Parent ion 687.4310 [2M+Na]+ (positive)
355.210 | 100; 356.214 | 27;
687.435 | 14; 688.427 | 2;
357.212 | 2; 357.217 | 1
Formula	C18H28N4O2
Instrument	Bruker timsTOF Pro 2
Collision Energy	20 eV
Ccs	267.3
